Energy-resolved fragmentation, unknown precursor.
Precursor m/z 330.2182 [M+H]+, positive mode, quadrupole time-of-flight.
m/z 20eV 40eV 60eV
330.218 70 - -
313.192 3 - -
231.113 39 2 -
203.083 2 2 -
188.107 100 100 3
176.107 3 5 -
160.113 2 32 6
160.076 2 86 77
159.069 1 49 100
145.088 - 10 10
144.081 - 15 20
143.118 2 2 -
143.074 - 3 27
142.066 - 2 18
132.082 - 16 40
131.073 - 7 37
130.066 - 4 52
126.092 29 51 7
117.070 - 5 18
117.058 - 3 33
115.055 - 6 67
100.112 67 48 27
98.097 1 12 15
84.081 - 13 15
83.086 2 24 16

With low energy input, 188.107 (C12H14NO+) is the prominent product ion; with high energy input, 159.069 (C10H9NO+) is.
- Dominant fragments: 231.113 C13H15N2O2+; 188.107 C12H14NO+; 160.113 C11H14N+; 160.076 C10H10NO+; 159.069 C10H9NO+; 145.088 C10H11N+; 144.081 C10H10N+; 143.074 C10H9N+
- Determine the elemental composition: C19H27N3O2
- Connectivity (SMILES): CCOc1cccc2[nH]cc(CCNC(=O)N3CCCC(C)C3)c12
- Name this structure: N-[2-(4-ethoxy-1H-indol-3-yl)ethyl]-3-methylpiperidine-1-carboxamide
